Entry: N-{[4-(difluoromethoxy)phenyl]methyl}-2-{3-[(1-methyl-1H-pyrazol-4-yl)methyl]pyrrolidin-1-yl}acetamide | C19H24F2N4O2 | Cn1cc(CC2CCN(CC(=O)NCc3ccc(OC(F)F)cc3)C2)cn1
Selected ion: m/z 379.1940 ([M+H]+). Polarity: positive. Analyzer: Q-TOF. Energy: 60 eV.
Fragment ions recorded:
m/z (Th);norm. int.
135.092;999
95.061;797
107.051;382
94.066;207
133.076;150
108.081;117
120.069;76
93.058;62
